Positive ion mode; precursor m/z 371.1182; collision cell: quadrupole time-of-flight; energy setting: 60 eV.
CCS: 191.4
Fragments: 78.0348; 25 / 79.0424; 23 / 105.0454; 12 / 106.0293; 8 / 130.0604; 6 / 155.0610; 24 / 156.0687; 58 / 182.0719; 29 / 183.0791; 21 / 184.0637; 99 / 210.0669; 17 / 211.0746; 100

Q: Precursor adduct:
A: [M+H]+
Q: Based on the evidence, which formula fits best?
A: C18H18N4O3S
Q: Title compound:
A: 3-cyano-3,3-dimethyl-N-[2-(pyridin-2-yl)-1,3-benzoxazol-6-yl]propane-1-sulfonamide
Q: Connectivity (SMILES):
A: CC(C)(C#N)CCS(=O)(=O)Nc1ccc2nc(-c3ccccn3)oc2c1
